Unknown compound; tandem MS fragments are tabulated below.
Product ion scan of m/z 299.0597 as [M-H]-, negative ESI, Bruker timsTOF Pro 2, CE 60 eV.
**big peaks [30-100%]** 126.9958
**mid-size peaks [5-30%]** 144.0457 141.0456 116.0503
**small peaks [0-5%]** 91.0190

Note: [M-H]- assumed; M = 299.0597 + 1.0073 = 300.0670 Da.
formula_candidates=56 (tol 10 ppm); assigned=C16H13ClN2O2; error=+1.4 ppm; rdbe=11
So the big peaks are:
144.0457 C9H6NO-, loss of C7H6ClNO
141.0456 C9H5N2-, loss of C7H7ClO2
126.9958 C6H4ClO-, loss of C10H8N2O
116.0503 C8H6N-, loss of C8H6ClNO2
91.0190 C6H3O-, loss of C10H9ClN2O
Product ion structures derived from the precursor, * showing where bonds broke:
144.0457 *CC(=O)Nc1ccccc1C*
126.9958 *Oc1cccc(Cl)c1
116.0503 *c1ccccc1CC#N
91.0190 *Oc1cccc(*)c1
Confirmed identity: 2-(3-chlorophenoxy)-N-[2-(cyanomethyl)phenyl]acetamide, C16H13ClN2O2, N#CCc1ccccc1NC(=O)COc1cccc(Cl)c1
